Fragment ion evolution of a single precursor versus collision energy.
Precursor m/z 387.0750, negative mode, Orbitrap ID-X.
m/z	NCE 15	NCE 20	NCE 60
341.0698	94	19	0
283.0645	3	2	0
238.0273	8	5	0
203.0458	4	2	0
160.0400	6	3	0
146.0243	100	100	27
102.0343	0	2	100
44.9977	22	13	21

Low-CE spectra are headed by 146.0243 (C8H4NO2-); high-CE spectra are headed by 102.0343 (C7H4N-).
Adduct: [M+HCOO]-
Fragments: 341.0698 C18H14ClN2O3-, 146.0243 C8H4NO2-, 102.0343 C7H4N-, 44.9977 CHO2-
Formula: C18H15ClN2O3
Smiles: N#Cc1ccc(C(=O)OCC(=O)NCCc2ccc(Cl)cc2)cc1
Name: {[2-(4-chlorophenyl)ethyl]carbamoyl}methyl 4-cyanobenzoate
